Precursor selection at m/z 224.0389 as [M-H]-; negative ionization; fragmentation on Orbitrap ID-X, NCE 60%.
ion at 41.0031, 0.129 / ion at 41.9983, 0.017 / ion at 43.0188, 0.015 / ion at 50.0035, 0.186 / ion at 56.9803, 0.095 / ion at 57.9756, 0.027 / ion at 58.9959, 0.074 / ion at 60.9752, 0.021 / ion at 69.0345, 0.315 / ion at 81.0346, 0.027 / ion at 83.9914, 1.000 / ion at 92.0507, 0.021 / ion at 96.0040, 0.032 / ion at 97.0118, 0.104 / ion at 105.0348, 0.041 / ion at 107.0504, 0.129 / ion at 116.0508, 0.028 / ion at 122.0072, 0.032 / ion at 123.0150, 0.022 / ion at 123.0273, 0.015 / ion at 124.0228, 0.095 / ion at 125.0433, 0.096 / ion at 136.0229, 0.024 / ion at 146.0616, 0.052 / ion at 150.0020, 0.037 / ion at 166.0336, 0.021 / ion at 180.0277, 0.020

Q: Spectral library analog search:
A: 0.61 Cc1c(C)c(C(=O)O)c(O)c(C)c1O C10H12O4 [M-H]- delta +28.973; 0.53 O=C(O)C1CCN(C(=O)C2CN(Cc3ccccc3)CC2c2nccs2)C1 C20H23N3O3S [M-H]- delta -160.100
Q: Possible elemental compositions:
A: C8H5F2N5O (-0.2 ppm), C10H11NO3S (+0.9 ppm), C7H12FNO4S (-4.1 ppm), C5H12ClN5OS (+4.7 ppm), C11H4FN5 (+4.9 ppm); 7 CHNOPSFCl formulas within 5 ppm
Q: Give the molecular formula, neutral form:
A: C10H11NO3S
Q: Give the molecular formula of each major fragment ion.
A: 69.0345 C4H5O-, 50.0035 C3N-, 41.0031 C2HO-
Q: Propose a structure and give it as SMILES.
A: O=C(O)CN1C(=O)CCCc2sccc21
